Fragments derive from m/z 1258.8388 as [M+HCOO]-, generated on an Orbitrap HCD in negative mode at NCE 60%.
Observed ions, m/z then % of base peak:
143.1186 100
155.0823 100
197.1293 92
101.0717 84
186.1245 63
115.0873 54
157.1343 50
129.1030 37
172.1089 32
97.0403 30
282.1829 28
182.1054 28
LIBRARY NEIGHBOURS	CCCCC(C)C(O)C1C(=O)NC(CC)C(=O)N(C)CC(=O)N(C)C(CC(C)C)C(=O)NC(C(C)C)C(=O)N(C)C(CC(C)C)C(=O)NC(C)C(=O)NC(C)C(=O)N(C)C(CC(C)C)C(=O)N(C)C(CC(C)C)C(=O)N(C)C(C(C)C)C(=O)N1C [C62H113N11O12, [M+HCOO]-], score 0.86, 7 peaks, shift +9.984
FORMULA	C63H111N11O12
SMILES	C=CC=CCC(C)C(O)C1C(=O)NC(CC)C(=O)N(C)CC(=O)N(C)C(CC(C)C)C(=O)NC(C(C)C)C(=O)N(C)C(CC(C)C)C(=O)NC(C)C(=O)NC(C)C(=O)N(C)C(CC(C)C)C(=O)N(C)C(CC(C)C)C(=O)N(C)C(C(C)C)C(=O)N1C
NAME	Voclosporin
